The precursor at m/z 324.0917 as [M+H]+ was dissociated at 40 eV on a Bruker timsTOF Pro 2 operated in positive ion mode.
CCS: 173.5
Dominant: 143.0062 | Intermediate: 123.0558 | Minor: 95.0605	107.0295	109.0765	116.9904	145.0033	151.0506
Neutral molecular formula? C15H15ClFN3O2
Structure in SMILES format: Cc1nc(C(=O)N(C)Cc2ccc(Cl)c(F)c2)c(=O)[nH]c1C
Exam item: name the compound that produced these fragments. N-[(4-chloro-3-fluorophenyl)methyl]-N,5,6-trimethyl-3-oxo-3,4-dihydropyrazine-2-carboxamide
